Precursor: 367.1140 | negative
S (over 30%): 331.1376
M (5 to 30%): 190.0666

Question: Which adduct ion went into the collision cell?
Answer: [M+Cl]-
Question: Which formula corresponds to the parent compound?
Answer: C17H18F2N4O
Question: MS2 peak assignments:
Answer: 331.1376 C17H17F2N4O-
Question: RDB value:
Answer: 10
Question: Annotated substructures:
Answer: amide; benzene ring; piperidine; aryl fluoride
Question: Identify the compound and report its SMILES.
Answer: Cc1ccc(N2CCCC(C(=O)Nc3ccc(F)cc3F)C2)nn1
Question: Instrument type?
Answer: Orbitrap ID-X
Question: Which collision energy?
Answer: 20% (normalized)
